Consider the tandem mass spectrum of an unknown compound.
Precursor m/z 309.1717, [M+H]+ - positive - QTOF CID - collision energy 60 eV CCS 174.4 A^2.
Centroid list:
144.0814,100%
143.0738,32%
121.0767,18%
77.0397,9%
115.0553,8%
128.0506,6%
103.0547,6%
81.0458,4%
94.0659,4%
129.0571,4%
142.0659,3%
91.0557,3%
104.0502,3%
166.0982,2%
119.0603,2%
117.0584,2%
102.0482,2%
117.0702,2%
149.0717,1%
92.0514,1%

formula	C18H20N4O
smiles	c1ncn2c1CC(C(=O)NCc1ccc3[nH]c(C)cc3c1)CC2
